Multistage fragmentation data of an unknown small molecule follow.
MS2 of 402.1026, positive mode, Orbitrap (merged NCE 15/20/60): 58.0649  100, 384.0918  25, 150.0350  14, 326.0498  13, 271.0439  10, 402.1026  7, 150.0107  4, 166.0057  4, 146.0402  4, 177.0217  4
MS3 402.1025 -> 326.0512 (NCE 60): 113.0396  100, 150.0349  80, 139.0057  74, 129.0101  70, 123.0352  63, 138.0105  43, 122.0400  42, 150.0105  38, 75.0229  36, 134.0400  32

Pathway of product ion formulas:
C20H18ClFN3O3+ -(C3H8O2)-> C17H10ClFN3O+
{"adduct": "[M+H]+", "formula": "C20H17ClFN3O3", "smiles": "CC(CO)NC(=O)c1cc(-c2ccc(Cl)cc2)nn(-c2cccc(F)c2)c1=O"}
